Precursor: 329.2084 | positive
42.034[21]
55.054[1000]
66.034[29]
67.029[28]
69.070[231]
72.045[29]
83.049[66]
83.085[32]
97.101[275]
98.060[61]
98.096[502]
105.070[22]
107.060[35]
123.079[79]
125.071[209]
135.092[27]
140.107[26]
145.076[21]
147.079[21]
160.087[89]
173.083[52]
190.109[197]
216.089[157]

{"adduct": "[M+H]+", "formula": "C17H24N6O", "fragments": "216.089 C10H10N5O+, 190.109 C9H12N5+, 125.071 C6H9N2O+, 98.096 C6H12N+, 97.101 C7H13+, 83.049 C5H7O+, 69.070 C5H9+, 55.054 C4H7+", "rdbe": "9", "smiles": "Cc1cc(C)nc(-n2nccc2NC(=O)N2CC(C)CC2(C)C)n1", "name": "N-[1-(4,6-dimethylpyrimidin-2-yl)-1H-pyrazol-5-yl]-2,2,4-trimethylpyrrolidine-1-carboxamide", "instrument": "Orbitrap ID-X", "collision_energy": "NCE 60%"}
